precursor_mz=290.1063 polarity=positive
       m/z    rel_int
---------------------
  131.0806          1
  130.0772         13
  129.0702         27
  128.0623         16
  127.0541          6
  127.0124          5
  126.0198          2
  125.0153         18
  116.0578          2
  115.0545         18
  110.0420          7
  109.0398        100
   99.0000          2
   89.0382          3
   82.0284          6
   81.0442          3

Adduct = [M+H]+
Neutral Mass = 289.0982
Formula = C15H16ClN3O
Precursor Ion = C15H17ClN3O+
Diagnostic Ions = 125.0153 = chlorobenzyl
Smiles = Cn1cc(C(=O)N2CCCC2c2ccc(Cl)cc2)cn1
Instrument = Bruker timsTOF Pro 2
Collision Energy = 60 eV
Ccs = 165.2
